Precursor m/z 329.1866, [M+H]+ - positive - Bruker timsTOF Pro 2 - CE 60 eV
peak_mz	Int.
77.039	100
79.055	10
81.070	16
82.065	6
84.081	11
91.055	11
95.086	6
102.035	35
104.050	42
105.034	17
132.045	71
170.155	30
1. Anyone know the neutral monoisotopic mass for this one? 328.1787
2. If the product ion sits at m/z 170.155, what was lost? C9H5NO2
3. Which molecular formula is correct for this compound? C19H24N2O3
4. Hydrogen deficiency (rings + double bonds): 9
5. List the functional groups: amide, benzene ring, piperidine
6. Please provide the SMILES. O=C(Cc1noc2ccccc12)N1CCC(C2CCOCC2)CC1
